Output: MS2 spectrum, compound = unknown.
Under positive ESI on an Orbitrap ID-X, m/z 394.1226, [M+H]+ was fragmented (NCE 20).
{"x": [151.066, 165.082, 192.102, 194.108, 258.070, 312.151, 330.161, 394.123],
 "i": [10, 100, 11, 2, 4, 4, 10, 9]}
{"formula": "C18H20FN3O4S", "smiles": "c1c(C)cccc1OCC(=O)NCCN1c2cc(F)ccc2N(C)S1(=O)=O"}
